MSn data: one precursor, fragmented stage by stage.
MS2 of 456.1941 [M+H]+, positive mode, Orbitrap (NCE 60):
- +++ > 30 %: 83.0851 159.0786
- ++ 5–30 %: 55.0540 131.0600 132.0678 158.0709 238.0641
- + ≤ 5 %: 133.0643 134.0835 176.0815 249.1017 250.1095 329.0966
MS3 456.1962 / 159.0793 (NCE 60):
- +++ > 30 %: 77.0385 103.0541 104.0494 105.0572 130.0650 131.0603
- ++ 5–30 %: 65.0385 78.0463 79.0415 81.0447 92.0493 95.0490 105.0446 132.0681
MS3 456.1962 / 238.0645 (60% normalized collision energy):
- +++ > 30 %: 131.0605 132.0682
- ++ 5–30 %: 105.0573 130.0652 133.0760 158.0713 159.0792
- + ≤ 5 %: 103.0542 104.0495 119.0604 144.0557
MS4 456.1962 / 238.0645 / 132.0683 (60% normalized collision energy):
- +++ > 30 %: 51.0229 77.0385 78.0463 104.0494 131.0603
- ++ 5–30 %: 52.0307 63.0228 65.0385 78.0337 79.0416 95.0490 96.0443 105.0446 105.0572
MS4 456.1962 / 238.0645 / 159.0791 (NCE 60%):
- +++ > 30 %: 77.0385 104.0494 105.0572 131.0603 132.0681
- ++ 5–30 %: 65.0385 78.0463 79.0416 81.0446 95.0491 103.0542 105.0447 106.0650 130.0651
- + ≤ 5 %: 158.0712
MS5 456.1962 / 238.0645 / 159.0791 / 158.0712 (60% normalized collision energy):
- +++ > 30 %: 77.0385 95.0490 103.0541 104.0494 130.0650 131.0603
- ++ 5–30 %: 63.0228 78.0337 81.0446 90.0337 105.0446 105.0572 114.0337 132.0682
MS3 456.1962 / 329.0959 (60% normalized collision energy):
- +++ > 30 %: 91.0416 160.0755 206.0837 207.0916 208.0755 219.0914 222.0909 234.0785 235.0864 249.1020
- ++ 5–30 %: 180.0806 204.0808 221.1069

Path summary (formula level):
C24H30N3O4S+, minus C14H18O2 gives C10H12N3O2S+, minus C2H4NO2S gives C8H8N2+
C24H30N3O4S+, minus C7H13NO gives C17H17N2O3S+
1. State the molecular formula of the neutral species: C24H29N3O4S
2. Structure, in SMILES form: COc1ccc(C2CC(c3cccc(NS(C)(=O)=O)c3)=NN2C(=O)C2CCCCC2)cc1
